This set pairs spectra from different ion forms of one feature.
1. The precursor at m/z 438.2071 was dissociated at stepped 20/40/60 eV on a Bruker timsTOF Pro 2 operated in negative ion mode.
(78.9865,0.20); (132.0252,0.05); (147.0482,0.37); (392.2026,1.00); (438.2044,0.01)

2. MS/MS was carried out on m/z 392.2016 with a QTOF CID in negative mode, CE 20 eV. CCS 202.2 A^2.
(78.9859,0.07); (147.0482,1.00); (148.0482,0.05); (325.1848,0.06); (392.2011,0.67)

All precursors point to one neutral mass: 393.2089 from 438.2071 as [M+HCOO]-; 393.2089 from 392.2016 as [M-H]-.
Question: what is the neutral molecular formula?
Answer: C20H31N3O3S
Question: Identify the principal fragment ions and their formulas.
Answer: from the [M-H]- precursor, 147.0482 C6H11O2S-, 78.9859 CH3O2S-
Question: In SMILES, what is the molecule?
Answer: c1ccccc1N1CCN(C(C)CNC(=O)CC2(CS(C)(=O)=O)CC2)CC1
